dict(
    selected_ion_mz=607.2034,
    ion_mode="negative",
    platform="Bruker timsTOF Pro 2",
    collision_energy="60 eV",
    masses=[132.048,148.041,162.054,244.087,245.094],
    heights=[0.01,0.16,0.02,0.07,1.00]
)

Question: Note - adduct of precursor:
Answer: [2M-H]-
Question: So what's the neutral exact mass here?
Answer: 304.1059
Question: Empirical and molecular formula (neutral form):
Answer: C15H16N2O5
Question: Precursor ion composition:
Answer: C30H31N4O10-
Question: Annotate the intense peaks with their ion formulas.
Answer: 245.094 C13H13N2O3-; 148.041 C8H6NO2-
Question: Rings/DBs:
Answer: 9
Question: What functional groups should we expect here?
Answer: carboxylic acid, amide, benzene ring
Question: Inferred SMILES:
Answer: Cc1nc(C)c(C(=O)Nc2ccc(OCC(=O)O)cc2C)o1
